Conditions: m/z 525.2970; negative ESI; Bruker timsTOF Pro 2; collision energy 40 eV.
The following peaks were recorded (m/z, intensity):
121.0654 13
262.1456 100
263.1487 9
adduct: [2M-H]-
neutral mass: 263.1521
formula: C15H21NO3
groups: amide; phenol; alcohol; benzene ring
smiles: Cc1ccc(CC(=O)NC2CCCCC2O)cc1O
